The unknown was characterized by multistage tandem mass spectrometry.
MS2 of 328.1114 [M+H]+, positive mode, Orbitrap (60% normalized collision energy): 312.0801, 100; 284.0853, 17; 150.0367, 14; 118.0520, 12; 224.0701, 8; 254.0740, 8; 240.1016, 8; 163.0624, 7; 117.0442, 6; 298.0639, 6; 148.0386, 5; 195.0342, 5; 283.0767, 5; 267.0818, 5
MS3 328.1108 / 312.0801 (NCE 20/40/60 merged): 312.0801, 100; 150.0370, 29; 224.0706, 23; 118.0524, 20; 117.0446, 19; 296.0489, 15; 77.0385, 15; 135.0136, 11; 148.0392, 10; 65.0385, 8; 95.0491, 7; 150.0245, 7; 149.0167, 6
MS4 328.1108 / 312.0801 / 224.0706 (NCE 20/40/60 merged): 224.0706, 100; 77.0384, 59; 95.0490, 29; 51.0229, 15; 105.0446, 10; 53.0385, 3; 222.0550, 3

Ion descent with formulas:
C17H18N3O2S+, minus CH4 gives C16H14N3O2S+
formula	C17H17N3O2S
smiles	COc1ccc(-c2nnc(SC)n2-c2ccccc2)cc1OC
